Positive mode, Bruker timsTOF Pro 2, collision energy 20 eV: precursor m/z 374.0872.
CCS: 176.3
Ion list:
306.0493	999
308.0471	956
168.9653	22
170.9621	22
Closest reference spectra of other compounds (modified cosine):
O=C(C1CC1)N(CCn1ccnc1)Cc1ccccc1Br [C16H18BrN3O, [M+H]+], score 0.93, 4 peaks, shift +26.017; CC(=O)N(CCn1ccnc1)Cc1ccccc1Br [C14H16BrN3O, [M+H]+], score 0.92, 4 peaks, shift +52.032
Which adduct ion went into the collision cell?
[M+H]+
Proposed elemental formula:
C18H20BrN3O
For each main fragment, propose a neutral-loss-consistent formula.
306.0493 C15H17BrNO+
Can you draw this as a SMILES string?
O=C(C1CC=CC1)N(CCn1ccnc1)Cc1ccccc1Br
Identify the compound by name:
N-[(2-bromophenyl)methyl]-N-[2-(1H-imidazol-1-yl)ethyl]cyclopent-3-ene-1-carboxamide
